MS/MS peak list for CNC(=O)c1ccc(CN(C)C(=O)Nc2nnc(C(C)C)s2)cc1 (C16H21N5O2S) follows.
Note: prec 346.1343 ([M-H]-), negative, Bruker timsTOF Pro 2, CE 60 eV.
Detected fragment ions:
large: 102.0381	118.0663 | medium: 121.0103	135.0670	159.0537	175.0863	229.0745
CCS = 196.2
